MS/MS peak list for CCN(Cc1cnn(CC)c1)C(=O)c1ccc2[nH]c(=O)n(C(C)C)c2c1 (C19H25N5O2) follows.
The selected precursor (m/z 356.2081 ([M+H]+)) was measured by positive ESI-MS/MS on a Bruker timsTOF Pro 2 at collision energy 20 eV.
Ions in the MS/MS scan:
HIGH [above 30% of base peak]: m/z 203.082 [C11H11N2O2+]
MID [5-30%]: m/z 109.077 [C6H9N2+]; 189.103
LOW [below 5%]: m/z 356.208 [C19H26N5O2+]
Ion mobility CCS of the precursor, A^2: 192.7
